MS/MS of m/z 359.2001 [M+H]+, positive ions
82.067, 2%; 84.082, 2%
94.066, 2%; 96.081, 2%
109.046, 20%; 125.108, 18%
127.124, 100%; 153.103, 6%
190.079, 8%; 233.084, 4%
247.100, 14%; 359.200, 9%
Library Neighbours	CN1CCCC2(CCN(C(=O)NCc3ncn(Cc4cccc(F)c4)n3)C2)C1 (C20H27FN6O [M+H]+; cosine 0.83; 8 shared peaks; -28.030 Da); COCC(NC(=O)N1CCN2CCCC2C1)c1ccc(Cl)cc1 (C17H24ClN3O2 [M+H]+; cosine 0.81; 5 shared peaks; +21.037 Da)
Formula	C18H23FN6O
Smiles	CN1CC2CN(C(=O)NCc3ncn(Cc4cccc(F)c4)n3)CC2C1
Instrument	Bruker timsTOF Pro 2
Collision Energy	40 eV
Ccs	182.6
